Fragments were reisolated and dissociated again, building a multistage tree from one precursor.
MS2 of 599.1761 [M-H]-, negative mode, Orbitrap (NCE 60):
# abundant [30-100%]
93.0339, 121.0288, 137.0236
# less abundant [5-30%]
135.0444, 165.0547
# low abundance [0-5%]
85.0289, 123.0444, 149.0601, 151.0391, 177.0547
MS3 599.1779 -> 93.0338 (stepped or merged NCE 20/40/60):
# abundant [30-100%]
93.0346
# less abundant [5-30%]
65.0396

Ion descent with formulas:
C30H31O13- -(C24H26O12)-> C6H5O-
{"formula": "C30H32O13", "np_class": "Terpenoids / Monoterpenoids / Pinane monoterpenoids", "name": "Benzoyloxypaeoniflorin", "smiles": "CC12CC3(O)OC(O1)C1(COC(=O)c4ccc(O)cc4)C3CC21OC1OC(COC(=O)c2ccccc2)C(O)C(O)C1O"}
